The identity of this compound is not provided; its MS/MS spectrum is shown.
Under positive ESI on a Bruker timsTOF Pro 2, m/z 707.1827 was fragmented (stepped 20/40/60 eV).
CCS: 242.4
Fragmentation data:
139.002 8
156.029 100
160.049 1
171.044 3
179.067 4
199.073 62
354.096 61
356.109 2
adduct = [2M+H]+
formula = C17H14F3NO4
smiles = c1(C(F)(F)F)cccc(C2(NC(=O)c3cc(C(=O)O)co3)CCC2)c1
